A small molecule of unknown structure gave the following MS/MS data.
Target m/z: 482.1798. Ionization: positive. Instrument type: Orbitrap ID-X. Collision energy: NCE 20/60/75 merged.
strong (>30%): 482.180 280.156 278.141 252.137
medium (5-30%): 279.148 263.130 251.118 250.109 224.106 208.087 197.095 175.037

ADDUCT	[M+H]+
FORMULA	C25H22F3N5O2
GROUPS	amide, aniline nitrogen, benzene ring, pyrimidine, trifluoromethyl
SMILES	CCn1cc(-c2ccc3c(c2)CCN3C(=O)Cc2cccc(OC(F)(F)F)c2)c2c(N)ncnc21
NAME	RIPK1-IN-7
